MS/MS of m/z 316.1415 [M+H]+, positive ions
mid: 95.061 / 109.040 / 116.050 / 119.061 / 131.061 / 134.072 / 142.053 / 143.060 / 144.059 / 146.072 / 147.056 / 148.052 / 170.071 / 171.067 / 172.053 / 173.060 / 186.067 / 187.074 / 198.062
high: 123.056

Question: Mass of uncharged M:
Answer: 315.1331
Question: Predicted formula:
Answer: C15H17N5O3
Question: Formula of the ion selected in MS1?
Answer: C15H18N5O3+
Question: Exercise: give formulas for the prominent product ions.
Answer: 148.052 C7H6N3O+; 134.072 C7H8N3+; 123.056 C6H7N2O+
Question: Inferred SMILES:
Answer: COCc1nn(C)cc1C(=O)Nc1cn(C)nc1-c1ccco1
Question: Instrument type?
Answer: Bruker timsTOF Pro 2
Question: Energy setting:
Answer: 60 eV
Question: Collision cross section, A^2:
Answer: 173.9
